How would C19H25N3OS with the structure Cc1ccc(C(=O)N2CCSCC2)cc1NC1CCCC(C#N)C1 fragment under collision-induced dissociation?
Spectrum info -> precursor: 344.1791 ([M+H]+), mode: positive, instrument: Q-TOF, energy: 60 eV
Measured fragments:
above 30% of base peak: 106.0661; 79.0553; 77.0397. 5-30%: 213.1399; 81.0711; 145.0891; 144.0822; 197.1085; 160.1133; 91.0550; 130.0672; 105.0581; 186.1289; 158.0972; 198.1161; 108.0813.
